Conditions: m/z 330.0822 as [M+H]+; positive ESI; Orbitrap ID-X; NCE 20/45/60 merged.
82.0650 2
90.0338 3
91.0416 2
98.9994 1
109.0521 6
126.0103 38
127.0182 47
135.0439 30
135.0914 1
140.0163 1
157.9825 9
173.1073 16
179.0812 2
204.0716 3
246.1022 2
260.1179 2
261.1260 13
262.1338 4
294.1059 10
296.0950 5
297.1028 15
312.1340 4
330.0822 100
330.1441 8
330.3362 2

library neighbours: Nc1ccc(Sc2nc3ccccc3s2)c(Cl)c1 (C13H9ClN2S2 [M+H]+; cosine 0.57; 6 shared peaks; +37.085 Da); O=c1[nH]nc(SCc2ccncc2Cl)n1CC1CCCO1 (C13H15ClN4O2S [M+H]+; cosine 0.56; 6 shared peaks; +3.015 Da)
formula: C17H16ClN3S
fragments: 294.1059 C17H16N3S+; 173.1073 C11H13N2+; 157.9825 C6H5ClNS+; 127.0182 C6H6ClN+; 126.0103 C6H5ClN+
smiles: N#Cc1cc2c(nc1SCc1ccc(Cl)nc1)CCCCC2
